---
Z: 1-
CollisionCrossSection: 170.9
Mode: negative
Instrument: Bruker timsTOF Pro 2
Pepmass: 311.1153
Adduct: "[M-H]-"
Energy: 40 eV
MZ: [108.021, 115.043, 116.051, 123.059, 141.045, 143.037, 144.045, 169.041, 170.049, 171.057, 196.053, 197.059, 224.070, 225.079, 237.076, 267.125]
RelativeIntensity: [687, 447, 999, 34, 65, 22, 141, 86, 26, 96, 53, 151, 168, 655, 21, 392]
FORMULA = C16H16N4O3
SMILES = CC(C)(C(=O)O)n1cc(NC(=O)c2cccc(CC#N)c2)cn1
